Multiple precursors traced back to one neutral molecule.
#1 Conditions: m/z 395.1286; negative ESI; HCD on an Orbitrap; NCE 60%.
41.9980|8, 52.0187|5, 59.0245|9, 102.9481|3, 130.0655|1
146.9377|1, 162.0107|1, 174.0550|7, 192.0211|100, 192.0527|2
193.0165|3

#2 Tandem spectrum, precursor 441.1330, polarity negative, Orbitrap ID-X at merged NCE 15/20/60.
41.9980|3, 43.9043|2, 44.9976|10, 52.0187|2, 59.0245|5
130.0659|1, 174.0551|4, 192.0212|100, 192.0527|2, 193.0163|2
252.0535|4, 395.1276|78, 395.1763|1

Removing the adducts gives 396.1359 from 395.1286 as [M-H]-; 396.1348 from 441.1330 as [M+HCOO]-.
formula: C21H21ClN4O2
fragments: from the [M-H]- precursor, 59.0245 CH3N2O-, 52.0187 C3H2N-, 41.9980 CNO-
smiles: Cc1cc2cc(CNC(=O)NC3CC(=O)N(c4ccc(Cl)cc4)C3)ccc2[nH]1
